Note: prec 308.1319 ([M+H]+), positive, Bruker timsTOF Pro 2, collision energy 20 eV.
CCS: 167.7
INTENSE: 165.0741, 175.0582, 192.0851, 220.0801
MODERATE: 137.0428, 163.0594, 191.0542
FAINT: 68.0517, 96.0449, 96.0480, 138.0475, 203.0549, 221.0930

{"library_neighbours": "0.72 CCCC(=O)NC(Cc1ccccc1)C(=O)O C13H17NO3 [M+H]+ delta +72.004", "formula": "C16H21NO3S", "precursor_ion": "C16H22NO3S+", "fragments": "220.0801 C12H14NOS+; 192.0851 C11H14NS+; 191.0542 C11H11OS+; 175.0582 C11H11S+; 165.0741 C10H13S+; 163.0594 C10H11S+; 137.0428 C8H9S+; 68.0517 C4H6N+", "smiles": "CCCC(=O)OCc1cccc(SC2CCN(C)C2=O)c1"}
